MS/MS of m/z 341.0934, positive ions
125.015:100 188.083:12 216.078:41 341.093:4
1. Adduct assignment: [M+H]+
2. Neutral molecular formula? C20H17ClO3
3. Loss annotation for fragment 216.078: C7H6Cl
4. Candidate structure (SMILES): O=c1oc2cc(OCc3ccccc3Cl)ccc2c2c1CCCC2
5. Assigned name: 3-[(2-chlorobenzyl)oxy]-7,8,9,10-tetrahydro-6H-benzo[c]chromen-6-one
6. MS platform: Orbitrap ID-X
7. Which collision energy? NCE 45
